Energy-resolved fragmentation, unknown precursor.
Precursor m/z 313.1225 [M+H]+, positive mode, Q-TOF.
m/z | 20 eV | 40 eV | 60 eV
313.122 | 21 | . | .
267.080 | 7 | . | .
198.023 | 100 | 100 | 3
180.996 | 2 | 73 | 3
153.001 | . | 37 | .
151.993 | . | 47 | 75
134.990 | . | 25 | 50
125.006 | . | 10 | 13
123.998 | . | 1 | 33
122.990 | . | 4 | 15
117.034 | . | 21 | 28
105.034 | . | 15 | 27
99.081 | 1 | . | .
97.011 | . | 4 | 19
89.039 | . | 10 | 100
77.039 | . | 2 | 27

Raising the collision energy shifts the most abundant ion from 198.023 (C8H8NO3S+) to 89.039 (C7H5+).
{"fragments": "198.023 C8H8NO3S+, 180.996 C8H5O3S+, 153.001 C7H5O2S+, 151.993 C7H4O2S+, 134.990 C7H3OS+, 125.006 C6H5OS+, 123.998 C6H4OS+, 122.990 C6H3OS+", "formula": "C14H20N2O4S", "smiles": "c1c(C)ccc(S(N)(=O)=O)c1C(=O)NC1CC(OCC)C1"}
